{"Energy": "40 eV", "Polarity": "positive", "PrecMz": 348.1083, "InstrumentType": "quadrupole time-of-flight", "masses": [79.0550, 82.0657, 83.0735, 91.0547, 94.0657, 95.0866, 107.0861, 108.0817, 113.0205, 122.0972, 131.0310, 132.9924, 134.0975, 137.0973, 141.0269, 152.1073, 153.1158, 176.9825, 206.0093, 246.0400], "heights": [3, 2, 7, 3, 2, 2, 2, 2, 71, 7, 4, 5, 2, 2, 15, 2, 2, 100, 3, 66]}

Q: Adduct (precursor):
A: [M+H]+
Q: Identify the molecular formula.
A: C15H19F2NO4S
Q: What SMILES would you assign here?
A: O=S(=O)(c1cc(F)cc(F)c1)N1CCCC1C1COCCC1O
